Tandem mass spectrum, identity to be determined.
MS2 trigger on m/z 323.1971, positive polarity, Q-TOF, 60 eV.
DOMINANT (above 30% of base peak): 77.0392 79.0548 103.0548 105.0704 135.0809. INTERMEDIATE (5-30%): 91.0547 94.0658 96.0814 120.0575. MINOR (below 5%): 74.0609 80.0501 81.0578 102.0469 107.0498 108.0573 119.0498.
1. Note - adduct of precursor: [M+H]+
2. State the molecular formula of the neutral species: C17H26N2O4
3. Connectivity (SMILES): COc1ccc(C(C)NC(=O)N2CC(OC)CC2(C)CO)cc1
